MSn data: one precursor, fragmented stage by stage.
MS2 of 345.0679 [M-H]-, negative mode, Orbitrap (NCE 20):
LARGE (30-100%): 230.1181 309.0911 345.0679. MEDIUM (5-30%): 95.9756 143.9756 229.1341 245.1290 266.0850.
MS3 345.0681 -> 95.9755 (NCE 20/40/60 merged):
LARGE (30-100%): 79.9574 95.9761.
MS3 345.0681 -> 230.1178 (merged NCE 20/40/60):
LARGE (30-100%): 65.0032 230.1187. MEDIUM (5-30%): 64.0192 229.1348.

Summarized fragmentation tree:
C14H18ClN2O4S- -(ClH2NO2S)-> C14H16NO2-
Best-fit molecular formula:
C14H19ClN2O4S
Deduced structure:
CC(NC(=O)c1cc(S(N)(=O)=O)c(Cl)o1)C1CC2CCC1C2
